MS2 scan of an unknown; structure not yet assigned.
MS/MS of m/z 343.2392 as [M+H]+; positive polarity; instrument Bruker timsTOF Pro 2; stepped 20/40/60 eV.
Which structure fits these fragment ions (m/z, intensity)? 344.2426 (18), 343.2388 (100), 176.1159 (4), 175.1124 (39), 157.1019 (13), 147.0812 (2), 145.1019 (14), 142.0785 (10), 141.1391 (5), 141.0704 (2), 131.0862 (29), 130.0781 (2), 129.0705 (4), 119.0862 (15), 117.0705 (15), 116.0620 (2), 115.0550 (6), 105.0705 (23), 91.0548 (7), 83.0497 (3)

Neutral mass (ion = [M+H]+): 343.2392 - 1.0073 = 342.2319 Da.
Candidates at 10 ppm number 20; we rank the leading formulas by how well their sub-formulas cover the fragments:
C21H30N2O2 +3.5 ppm, 89%
C14H27FN8O +8.0 ppm, 78%
C26H30 -8.3 ppm, 66%
C16H28F2N6 -7.1 ppm, 57%
C14H30N8S +1.5 ppm, 52%
Of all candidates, C21H30N2O2 explains the product ions best (+3.5 ppm, RDBE 8).
Going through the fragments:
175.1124 C12H15O+, loss of C9H16N2O
157.1019 C12H13+, loss of C9H18N2O2
145.1019 C11H13+, loss of C10H18N2O2
131.0862 C10H11+, loss of C11H20N2O2
119.0862 C9H11+, loss of C12H20N2O2
117.0705 C9H9+, loss of C12H22N2O2
105.0705 C8H9+, loss of C13H22N2O2
Formula C21H30N2O2 - structure Cc1ccccc1C1(C(=O)N2CCN3CCCCC3C2)CCOCC1.
